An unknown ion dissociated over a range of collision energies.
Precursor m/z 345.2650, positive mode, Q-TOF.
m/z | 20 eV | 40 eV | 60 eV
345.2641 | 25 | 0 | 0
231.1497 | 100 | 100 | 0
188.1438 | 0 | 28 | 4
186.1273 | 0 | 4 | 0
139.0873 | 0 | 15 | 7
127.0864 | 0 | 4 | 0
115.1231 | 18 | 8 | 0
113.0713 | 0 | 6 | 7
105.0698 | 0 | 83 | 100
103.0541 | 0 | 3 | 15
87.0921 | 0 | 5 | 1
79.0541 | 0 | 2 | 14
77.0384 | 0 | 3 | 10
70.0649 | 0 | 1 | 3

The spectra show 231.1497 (C14H19N2O+) as the strongest signal at low energy, with 105.0698 (C8H9+) taking its place at high energy.
{"adduct": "[M+H]+", "formula": "C20H32N4O", "smiles": "CN(C)C1CCN(C(=O)NC2CCN(CCc3ccccc3)CC2)C1"}
